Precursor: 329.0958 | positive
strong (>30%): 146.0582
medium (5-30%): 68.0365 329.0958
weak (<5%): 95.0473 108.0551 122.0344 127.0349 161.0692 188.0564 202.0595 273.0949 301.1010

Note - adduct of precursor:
[M+H]+
Formula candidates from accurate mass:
C15H10F2N6O (+0.3 ppm), C15H18F2N2S2 (+1.8 ppm), C17H14ClFN4 (-1.8 ppm); 39 CHNOPSFCl formulas within 5 ppm
Composition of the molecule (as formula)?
C15H10F2N6O
Fragment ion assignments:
202.0595 C8H6N6O+, 127.0349 C7H5F2+, 68.0365 C3H4N2+
Suggested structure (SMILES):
O=c1n(Cc2ccc(F)c(F)c2)nc2c(-n3ccnc3)nccn12
Instrument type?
Orbitrap ID-X
Which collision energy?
45% (normalized)
